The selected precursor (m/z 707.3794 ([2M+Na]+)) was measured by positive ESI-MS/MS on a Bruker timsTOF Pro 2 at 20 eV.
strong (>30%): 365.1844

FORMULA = C20H26N2O3
FRAGMENTS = 365.1844 C20H26N2NaO3+
